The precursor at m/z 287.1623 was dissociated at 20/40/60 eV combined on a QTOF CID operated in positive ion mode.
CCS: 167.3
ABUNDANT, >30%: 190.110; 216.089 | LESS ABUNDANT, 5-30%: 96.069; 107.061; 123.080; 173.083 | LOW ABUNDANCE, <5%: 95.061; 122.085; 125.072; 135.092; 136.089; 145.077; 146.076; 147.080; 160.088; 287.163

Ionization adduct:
[M+H]+
Monoisotopic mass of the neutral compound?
286.1542
Can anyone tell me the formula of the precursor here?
C14H19N6O+
Peak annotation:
216.089 C10H10N5O+; 190.110 C9H12N5+; 107.061 C6H7N2+
What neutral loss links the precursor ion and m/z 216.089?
C4H9N
What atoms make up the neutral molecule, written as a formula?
C14H18N6O
Q: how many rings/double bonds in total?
9
What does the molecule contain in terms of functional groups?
urea, pyrazole, pyrimidine
What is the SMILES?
Cc1cc(C)nc(-n2nccc2NC(=O)NC2CC2C)n1
